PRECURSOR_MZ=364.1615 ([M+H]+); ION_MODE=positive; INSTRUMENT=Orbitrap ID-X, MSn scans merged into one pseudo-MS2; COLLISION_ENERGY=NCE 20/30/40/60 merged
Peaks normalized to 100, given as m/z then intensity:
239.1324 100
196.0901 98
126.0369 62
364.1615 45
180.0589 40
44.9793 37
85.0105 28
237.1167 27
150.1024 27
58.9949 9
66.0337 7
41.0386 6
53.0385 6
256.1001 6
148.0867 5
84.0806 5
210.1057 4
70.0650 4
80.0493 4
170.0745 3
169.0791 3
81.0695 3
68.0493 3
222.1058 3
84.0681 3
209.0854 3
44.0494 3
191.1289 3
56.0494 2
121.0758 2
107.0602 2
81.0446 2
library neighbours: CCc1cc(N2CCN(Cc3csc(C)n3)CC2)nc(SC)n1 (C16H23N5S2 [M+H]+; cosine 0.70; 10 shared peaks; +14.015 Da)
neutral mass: 363.1551
candidate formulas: C17H25N5S2 (-2.5 ppm), C17H28ClFNO2P (+3.3 ppm), C15H25NO9 (+3.6 ppm), C13H28ClF2N3O2S (-4.6 ppm); 35 CHNOPSFCl formulas within 5 ppm
formula: C17H25N5S2
groups: tertiary amine; thioether; piperazine; thiazole; pyrimidine
smiles: c1(N2CCN(Cc3sc(C)nc3C)CC2)nc(SC)nc(C)c1C
